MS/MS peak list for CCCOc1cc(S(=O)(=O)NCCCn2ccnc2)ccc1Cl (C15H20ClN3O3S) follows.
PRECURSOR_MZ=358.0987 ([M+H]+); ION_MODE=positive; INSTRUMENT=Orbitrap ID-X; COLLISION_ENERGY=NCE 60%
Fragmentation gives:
190.9563=1.00[C6H4ClO3S+] 155.0006=0.56 142.9894=0.40 69.0446=0.22[C3H5N2+] 233.0035=0.18[C9H10ClO3S+] 98.9995=0.15[C5H4Cl+] 145.0051=0.09 110.0362=0.03 109.0283=0.03 96.0681=0.02[C5H8N2+] 197.0477=0.02 56.0494=0.02[C3H6N+]
